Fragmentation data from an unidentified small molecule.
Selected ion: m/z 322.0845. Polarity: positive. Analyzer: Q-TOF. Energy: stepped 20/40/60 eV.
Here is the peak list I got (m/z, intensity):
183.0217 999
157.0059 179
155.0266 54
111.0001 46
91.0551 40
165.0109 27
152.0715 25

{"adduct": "[M+H]+", "formula": "C16H16ClNO4", "smiles": "O=C1CC2(CCC2)C(=O)N1Cc1cc2c(cc1Cl)OCCO2"}
